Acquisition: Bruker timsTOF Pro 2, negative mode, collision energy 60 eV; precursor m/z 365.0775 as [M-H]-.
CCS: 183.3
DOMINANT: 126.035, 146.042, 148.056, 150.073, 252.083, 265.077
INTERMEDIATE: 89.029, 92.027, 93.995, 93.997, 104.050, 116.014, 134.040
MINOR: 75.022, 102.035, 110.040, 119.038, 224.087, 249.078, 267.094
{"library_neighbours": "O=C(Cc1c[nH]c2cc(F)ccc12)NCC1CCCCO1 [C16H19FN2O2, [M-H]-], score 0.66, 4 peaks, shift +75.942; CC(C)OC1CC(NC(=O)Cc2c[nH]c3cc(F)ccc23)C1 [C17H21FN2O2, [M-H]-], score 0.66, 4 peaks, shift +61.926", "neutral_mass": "366.0850", "formula": "C17H16F2N2O3S", "smiles": "CNS(=O)(=O)c1cc(C(=O)N2CCCc3cc(F)ccc32)ccc1F", "name": "2-fluoro-5-(6-fluoro-1,2,3,4-tetrahydroquinoline-1-carbonyl)-N-methylbenzene-1-sulfonamide"}
